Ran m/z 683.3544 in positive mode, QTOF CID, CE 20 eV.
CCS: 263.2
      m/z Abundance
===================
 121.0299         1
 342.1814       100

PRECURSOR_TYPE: [2M+H]+
Formula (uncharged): C19H23N3O3
Structure, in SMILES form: N#CC1(C(=O)N2CCN(C(=O)c3cccc(O)c3)CC2)CCCCC1
